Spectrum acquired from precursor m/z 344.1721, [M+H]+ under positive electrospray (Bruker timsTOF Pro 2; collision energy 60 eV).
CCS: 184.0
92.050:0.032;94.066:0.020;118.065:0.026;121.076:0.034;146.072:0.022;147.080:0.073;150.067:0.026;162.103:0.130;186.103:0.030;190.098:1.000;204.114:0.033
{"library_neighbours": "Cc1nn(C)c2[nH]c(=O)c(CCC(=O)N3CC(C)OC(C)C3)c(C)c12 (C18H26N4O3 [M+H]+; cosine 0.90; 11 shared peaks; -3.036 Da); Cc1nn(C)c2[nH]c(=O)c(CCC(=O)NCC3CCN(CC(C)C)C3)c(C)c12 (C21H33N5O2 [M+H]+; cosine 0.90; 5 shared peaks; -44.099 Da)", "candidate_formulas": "C17H21N5O3 (+1.1 ppm), C14H22FN5O4 (-2.2 ppm), C17H29NO2S2 (+2.5 ppm), C14H25ClF3N3O (+2.9 ppm), C9H26ClN9OS (-6.2 ppm); 42 CHNOPSFCl formulas within 10 ppm", "formula": "C17H21N5O3", "smiles": "Cc1cc(CNC(=O)CCc2c(C)c3c(C)nn(C)c3[nH]c2=O)no1"}
